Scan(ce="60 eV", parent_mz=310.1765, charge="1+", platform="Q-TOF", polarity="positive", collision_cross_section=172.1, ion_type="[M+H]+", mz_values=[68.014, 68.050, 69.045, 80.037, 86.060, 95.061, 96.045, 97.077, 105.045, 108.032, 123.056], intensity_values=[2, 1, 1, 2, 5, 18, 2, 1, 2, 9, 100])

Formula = C15H23N3O4
Smiles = CCc1c(C(=O)N2CCOC(C(=O)O)C2)cnn1C(C)(C)C
